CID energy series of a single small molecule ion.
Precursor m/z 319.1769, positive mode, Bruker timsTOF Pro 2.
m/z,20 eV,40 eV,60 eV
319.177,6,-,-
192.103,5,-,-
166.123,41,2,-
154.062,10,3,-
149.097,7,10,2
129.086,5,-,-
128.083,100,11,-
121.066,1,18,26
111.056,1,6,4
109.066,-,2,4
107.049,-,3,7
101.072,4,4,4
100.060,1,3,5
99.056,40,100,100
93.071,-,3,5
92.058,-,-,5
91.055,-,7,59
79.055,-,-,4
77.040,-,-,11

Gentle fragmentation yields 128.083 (C5H10N3O+) as the main ion, while stronger fragmentation makes 99.056 (C4H7N2O+) the main ion.
Which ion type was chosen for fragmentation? [M+H]+
Top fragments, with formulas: 166.123 C10H16NO+, 154.062 C6H8N3O2+, 128.083 C5H10N3O+, 121.066 C8H9O+, 99.056 C4H7N2O+, 91.055 C7H7+, 77.040 C6H5+
Which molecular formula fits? C16H22N4O3
Give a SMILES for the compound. Cc1ccc(OCC(C)NC(=O)NCCc2nc(C)no2)cc1
